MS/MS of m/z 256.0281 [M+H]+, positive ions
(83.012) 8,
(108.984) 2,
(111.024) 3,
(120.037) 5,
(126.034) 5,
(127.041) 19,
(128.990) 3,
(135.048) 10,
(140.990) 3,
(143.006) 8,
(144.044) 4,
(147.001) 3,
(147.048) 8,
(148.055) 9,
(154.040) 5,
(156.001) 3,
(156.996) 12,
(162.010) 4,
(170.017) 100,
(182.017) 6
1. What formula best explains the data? C10H7ClFN3O2
2. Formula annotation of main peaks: 154.040 C9H4N3+
3. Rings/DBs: 8
4. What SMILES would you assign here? Cc1c(C(=O)O)nnn1-c1ccc(Cl)cc1F
5. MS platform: Orbitrap ID-X
6. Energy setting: 60% (normalized)
